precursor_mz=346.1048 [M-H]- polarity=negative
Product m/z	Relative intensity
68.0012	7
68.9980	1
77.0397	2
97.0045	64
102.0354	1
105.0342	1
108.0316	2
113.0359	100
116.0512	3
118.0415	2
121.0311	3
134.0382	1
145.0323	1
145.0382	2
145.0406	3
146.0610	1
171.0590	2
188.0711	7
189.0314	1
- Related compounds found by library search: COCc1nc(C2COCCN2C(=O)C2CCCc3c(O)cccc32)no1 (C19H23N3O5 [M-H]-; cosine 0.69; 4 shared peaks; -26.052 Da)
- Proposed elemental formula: C16H17N3O6
- Main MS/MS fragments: 113.0359 C4H5N2O2-; 97.0045 C3HN2O2-; 68.0012 C2N2O-
- Functional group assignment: carboxylic acid, amide, methoxy, benzene ring, morpholine
- Which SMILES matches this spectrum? COCc1nc(C2COCCN2C(=O)c2cccc(C(=O)O)c2)no1
- Instrument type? Bruker timsTOF Pro 2
- Which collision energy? 60 eV
- Collision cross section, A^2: 177.4
